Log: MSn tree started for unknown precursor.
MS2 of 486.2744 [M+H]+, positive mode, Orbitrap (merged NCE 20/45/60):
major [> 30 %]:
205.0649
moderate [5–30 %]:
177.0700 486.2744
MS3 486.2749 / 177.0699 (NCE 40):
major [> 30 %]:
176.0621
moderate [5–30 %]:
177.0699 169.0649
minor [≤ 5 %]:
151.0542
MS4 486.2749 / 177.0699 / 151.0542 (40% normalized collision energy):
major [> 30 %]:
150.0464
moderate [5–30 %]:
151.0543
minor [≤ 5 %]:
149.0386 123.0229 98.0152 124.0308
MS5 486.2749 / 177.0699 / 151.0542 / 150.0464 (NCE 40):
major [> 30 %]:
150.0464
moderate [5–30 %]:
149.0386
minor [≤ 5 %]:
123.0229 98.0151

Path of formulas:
C30H36N3O3+, minus C16H27N3O3 gives C14H9+, minus C2H2 gives C12H7+, minus H gives C12H6+
Anyone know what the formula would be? C30H35N3O3
Translate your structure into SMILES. O=C(c1c2ccccc2cc2ccccc12)N1CCC(N2CCCC(C(=O)N3CCOCC3)C2)CC1
